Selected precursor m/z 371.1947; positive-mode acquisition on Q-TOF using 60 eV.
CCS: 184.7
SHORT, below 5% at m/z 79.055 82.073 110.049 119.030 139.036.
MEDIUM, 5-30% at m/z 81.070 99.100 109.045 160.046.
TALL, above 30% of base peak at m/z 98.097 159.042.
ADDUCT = [M+H]+
NEUTRAL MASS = 370.1868
PRECURSOR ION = C19H26F3N2O2+
FORMULA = C19H25F3N2O2
GROUPS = amide; benzene ring; trifluoromethyl
SMILES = C(CC1CCC1)(NC(C)=O)C(=O)N(CC)Cc1ccc(C(F)(F)F)cc1
